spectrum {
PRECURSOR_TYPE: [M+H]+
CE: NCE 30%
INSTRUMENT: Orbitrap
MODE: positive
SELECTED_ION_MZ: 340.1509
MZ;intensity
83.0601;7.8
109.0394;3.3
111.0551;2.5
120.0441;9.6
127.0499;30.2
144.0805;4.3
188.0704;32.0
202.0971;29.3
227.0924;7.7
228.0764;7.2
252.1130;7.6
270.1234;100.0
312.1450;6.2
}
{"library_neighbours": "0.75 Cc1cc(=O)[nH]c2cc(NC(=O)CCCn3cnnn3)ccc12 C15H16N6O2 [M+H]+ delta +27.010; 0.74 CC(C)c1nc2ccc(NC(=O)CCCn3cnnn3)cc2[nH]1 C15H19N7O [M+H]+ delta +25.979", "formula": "C16H17N7O2", "smiles": "O=C(c1cccc(NC(=O)CCCn2cnnn2)c1)c1nccn1C"}
